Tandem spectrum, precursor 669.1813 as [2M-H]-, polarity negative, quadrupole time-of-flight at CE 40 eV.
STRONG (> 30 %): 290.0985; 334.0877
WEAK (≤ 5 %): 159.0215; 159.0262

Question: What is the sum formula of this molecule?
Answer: C15H17N3O4S
Question: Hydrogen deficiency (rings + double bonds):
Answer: 9
Question: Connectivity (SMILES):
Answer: C(C)n1cc(S(=O)(=O)N2CC(CC(=O)O)c3ccccc32)cn1
